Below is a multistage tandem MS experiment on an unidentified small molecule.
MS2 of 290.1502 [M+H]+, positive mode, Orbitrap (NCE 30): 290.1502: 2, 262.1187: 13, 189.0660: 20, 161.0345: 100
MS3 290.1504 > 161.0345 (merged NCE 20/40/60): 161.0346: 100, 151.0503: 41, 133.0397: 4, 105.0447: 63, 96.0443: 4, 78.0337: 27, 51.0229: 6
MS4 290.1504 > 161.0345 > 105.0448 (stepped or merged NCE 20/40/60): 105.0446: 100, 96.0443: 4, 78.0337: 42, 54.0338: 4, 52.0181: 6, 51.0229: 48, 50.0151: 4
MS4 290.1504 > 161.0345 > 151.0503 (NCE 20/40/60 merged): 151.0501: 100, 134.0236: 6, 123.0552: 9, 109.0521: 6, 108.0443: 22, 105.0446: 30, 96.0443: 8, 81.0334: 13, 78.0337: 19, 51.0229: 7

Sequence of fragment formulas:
C15H20N3O3+ -(C7H15NO)-> C8H5N2O2+ -(C2O2)-> C6H5N2+
{"formula": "C15H19N3O3", "smiles": "CCOc1nc2ccc(C(=O)NCC3CCCO3)cc2[nH]1", "name": "2-ethoxy-N-[(oxolan-2-yl)methyl]-1H-1,3-benzodiazole-5-carboxamide"}
